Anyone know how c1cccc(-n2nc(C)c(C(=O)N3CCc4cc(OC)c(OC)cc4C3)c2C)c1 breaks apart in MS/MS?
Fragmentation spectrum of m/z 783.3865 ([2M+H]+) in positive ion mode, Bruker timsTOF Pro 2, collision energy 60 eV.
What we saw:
s (30-100%): [392.195 [C23H26N3O3+]]
m (5-30%): [199.087 [C12H11N2O+]]
Ion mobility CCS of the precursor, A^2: 277.4
